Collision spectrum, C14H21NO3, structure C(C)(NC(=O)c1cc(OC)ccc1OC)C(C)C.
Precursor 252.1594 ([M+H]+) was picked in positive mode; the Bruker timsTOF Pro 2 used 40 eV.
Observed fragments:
- >30%: 122.037 [C7H6O2+],165.056 [C9H9O3+]
- 5-30%: 77.039 [C6H5+],92.026 [C6H4O+],107.013,107.050 [C7H7O+],109.065 [C7H9O+],150.032
- <5%: 79.018 [C5H3O+],79.055 [C6H7+],94.042 [C6H6O+],124.053 [C7H8O2+]
